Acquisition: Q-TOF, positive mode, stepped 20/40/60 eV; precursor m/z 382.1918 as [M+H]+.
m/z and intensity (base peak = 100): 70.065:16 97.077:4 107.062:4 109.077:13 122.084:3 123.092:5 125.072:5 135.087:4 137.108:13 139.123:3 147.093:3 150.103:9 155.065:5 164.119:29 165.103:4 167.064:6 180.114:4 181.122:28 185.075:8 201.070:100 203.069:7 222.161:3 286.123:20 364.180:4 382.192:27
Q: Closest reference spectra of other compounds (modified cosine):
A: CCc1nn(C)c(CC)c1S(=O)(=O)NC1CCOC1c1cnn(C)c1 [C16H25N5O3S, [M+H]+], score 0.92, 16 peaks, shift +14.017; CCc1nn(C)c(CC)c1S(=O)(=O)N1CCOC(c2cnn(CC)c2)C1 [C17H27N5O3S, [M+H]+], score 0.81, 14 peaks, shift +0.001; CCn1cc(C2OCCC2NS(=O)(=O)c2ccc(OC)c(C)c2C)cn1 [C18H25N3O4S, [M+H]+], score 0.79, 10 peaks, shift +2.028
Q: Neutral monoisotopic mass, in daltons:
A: 381.1835
Q: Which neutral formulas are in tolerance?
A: C14H26ClF2N7O (-2.7 ppm), C17H27N5O3S (+2.8 ppm), C16H30Cl2FN5 (-4.5 ppm), C22H27N3OS (-7.8 ppm), C17H32FNO3S2 (+9.9 ppm); 61 CHNOPSFCl formulas within 10 ppm
Q: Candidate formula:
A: C17H27N5O3S
Q: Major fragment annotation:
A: 286.123 C12H20N3O3S+, 164.119 C9H14N3+, 137.108 C8H13N2+, 109.077 C6H9N2+, 70.065 C4H8N+
Q: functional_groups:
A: sulfonamide; pyrazole
Q: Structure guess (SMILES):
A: C(C)c1c(S(=O)(=O)NC2CCOC2c2cnn(CC)c2)c(CC)nn1C
Q: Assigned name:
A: 3,5-diethyl-N-[(2R,3S)-2-(1-ethyl-1H-pyrazol-4-yl)oxolan-3-yl]-1-methyl-1H-pyrazole-4-sulfonamide
